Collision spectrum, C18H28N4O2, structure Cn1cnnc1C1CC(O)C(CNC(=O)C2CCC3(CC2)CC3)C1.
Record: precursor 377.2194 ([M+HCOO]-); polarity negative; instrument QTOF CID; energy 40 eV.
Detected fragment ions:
152.1077 100 C9H14NO-
166.0979 5 C8H12N3O-
313.1980 7
331.2151 83 C18H27N4O2-
332.2128 4
CCS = 193.9
